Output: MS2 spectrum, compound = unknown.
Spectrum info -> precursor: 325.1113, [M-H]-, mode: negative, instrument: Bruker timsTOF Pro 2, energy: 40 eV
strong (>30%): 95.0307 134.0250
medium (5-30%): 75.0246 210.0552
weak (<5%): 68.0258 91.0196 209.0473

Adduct [M-H]- -> M = 325.1113 + 1.0073 = 326.1186 Da
Mass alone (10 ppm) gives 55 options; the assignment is C17H15FN4O2, error +2.1 ppm, RDBE 12.
Top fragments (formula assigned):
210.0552 C13H8NO2-, loss of C4H6FN3
134.0250 C7H4NO2-, loss of C10H10FN3
95.0307 C6H4F-, loss of C11H10N4O2
Fragments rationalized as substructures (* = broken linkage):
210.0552 *Oc1cccc(NC(=O)c2ccccc2*)c1
134.0250 *Oc1cccc(NC(*)=O)c1
95.0307 *c1ccccc1F
Structure: O=C(Nc1cccc(OCCn2cncn2)c1)c1ccccc1F (C17H15FN4O2).
